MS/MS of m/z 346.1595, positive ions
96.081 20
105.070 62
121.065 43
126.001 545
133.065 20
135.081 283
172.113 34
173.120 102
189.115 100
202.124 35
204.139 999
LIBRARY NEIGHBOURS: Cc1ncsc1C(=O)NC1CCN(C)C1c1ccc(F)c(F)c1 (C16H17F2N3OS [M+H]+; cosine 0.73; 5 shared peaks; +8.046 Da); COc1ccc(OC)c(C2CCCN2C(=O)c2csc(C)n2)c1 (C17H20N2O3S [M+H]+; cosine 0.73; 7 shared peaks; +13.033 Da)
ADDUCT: [M+H]+
CANDIDATE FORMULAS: C18H20F5N (+1.8 ppm), C18H23N3O2S (+3.3 ppm), C13H24ClN7S (+5.7 ppm), C15H24F5NS (-7.9 ppm); 57 CHNOPSFCl formulas within 10 ppm
FORMULA: C18H23N3O2S
FRAGMENTS: 204.139 C13H18NO+, 189.115 C12H15NO+, 173.120 C12H15N+, 135.081 C9H11O+, 126.001 C5H4NOS+
SMILES: COc1ccc(C(CN2CCCC2)NC(=O)c2csnc2C)cc1
NAME: N-[1-(4-methoxyphenyl)-2-(pyrrolidin-1-yl)ethyl]-3-methyl-1,2-thiazole-4-carboxamide
INSTRUMENT: Bruker timsTOF Pro 2
COLLISION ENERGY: 40 eV
CCS: 187.3
